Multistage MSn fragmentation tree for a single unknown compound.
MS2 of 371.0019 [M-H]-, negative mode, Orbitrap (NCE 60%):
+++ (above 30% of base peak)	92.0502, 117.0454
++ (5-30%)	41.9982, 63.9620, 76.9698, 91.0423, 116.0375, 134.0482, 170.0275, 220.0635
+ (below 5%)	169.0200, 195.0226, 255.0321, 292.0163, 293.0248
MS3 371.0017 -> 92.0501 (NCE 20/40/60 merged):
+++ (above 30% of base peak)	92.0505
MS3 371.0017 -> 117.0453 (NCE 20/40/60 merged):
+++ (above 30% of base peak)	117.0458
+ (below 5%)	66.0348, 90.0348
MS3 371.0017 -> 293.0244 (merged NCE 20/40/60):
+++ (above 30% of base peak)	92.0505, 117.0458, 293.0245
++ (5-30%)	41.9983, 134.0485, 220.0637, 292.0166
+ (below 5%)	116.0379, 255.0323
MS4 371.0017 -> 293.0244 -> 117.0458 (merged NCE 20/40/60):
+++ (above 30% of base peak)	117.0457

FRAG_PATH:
C15H13Cl2N2O3S- -(C9H7Cl2NO3S)-> C6H6N-
C15H13Cl2N2O3S- -(C8H8Cl2O3S)-> C7H5N2-
C15H13Cl2N2O3S- -(CH2O2S)-> C14H11Cl2N2O- -(C7H6Cl2O)-> C7H5N2-
FORMULA	C15H14Cl2N2O3S
CLASS	Benzoic acids and derivatives
SMILES	CS(=O)(=O)Nc1ccc(C(=O)NCc2ccc(Cl)cc2Cl)cc1
